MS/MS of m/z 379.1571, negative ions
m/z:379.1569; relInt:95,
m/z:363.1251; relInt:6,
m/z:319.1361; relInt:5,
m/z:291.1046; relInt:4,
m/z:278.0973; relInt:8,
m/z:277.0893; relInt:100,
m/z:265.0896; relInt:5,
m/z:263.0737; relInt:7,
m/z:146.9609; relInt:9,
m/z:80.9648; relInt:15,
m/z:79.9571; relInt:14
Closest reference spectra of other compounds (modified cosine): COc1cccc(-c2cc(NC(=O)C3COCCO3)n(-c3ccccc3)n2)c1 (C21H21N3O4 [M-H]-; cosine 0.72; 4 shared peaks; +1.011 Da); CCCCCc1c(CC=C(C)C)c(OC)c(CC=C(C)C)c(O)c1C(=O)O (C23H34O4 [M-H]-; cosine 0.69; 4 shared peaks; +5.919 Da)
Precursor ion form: [M-H]-
Exact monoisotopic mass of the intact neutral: 380.1657
Formula: C20H28O5S
Identify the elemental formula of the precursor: C20H27O5S-
Note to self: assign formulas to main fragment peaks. 363.1251 C19H23O5S-, 319.1361 C18H23O3S-, 278.0973 C15H18O3S-, 277.0893 C15H17O3S-, 265.0896 C14H17O3S-, 263.0737 C14H15O3S-, 80.9648 HO3S-, 79.9571 O3S-
Which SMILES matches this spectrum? CC(C)c1cc2c(cc1S(=O)(=O)O)C1(C)CCCC(C)(C(=O)O)C1CC2
Compound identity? Ecabet
Instrument: Orbitrap ID-X
CE: NCE 60%
